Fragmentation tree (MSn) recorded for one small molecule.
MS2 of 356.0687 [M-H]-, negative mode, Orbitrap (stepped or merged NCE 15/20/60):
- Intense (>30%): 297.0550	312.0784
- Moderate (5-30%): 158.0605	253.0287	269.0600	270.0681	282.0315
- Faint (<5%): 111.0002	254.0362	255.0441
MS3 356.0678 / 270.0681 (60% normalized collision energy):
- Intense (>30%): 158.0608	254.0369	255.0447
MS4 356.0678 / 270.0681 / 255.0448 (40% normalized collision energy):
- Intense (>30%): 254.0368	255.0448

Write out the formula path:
C19H15ClNO4-, minus C3H2O3 gives C16H13ClNO-, minus CH3 gives C15H10ClNO-
- What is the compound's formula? C19H16ClNO4
- Chemical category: Organoheterocyclic compounds > Indoles and derivatives > Benzoylindoles
- NP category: Alkaloids; Tryptophan alkaloids; Carboline alkaloids
- Best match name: indomethacin
- Proposed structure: COc1ccc2c(c1)c(CC(=O)O)c(C)n2C(=O)c1ccc(Cl)cc1
